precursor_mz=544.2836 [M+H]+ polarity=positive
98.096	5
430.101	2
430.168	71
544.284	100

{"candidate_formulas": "C27H35F2N7O3 (-1.1 ppm), C20H40F6N5O3P (-1.8 ppm), C26H40ClF2N5O3 (-4.5 ppm); 126 CHNOPSFCl formulas within 5 ppm", "formula": "C27H35F2N7O3", "precursor_ion": "C27H36F2N7O3+", "fragments": "430.168 C21H22F2N5O3+, 98.096 C6H12N+", "smiles": "C1CCCC1N1CC(F)(F)C(=O)N(C)c2cnc(Nc3ccc(C(=O)NC4CCN(C)CC4)cc3OC)nc21", "instrument": "Orbitrap ID-X", "collision_energy": "20% (normalized)"}
